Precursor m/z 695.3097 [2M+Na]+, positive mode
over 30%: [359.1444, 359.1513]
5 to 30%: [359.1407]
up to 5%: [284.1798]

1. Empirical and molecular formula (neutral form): C16H21FN4O3
2. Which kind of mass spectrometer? Bruker timsTOF Pro 2
3. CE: 20 eV
4. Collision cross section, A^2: 254.8
